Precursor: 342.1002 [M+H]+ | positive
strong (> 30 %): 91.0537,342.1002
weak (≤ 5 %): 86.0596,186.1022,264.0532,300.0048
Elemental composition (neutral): C18H16ClN3O2
Hallmark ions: 91.0537 = benzyl/tropylium
Translate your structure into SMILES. C(=O)(COc1ccccc1Cl)Nc1cnn(Cc2ccccc2)c1
Instrument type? Orbitrap ID-X
CE: NCE 20%
